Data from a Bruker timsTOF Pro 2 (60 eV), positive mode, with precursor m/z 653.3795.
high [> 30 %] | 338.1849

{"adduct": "[2M+Na]+", "formula": "C18H25N3O2"}
